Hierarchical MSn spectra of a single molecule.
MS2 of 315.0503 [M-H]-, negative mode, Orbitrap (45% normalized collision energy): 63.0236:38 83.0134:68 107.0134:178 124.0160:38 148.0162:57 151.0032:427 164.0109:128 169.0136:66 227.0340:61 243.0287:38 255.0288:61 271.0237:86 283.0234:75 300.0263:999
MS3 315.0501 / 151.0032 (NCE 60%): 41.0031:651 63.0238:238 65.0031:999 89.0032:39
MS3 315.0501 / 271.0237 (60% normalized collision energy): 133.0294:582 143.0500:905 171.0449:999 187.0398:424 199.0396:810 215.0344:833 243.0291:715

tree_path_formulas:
C16H11O7-, minus C2H4O gives C14H7O6-
1. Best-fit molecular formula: C16H12O7
2. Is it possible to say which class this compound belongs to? Phenylpropanoids and polyketides > Flavonoids > Flavones
3. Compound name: Isorhamnetin
4. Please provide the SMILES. COc1cc(-c2oc3cc(O)cc(O)c3c(=O)c2O)ccc1O
